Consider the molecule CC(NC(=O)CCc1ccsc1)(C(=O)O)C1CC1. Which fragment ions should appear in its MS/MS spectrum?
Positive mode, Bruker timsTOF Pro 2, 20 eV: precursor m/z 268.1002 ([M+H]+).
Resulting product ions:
(84.082 : 53) = C5H10N+
(95.050 : 10) = C6H7O+
(97.012 : 56) = C5H5S+
(102.092 : 6) = C5H12NO+
(111.027 : 64) = C6H7S+
(112.077 : 32) = C6H10NO+
(113.061 : 81) = C6H9O2+
(130.087 : 100) = C6H12NO2+
(139.022 : 64) = C7H7OS+
(156.048 : 22) = C7H10NOS+
(222.095 : 63) = C12H16NOS+
(268.101 : 65) = C13H18NO3S+
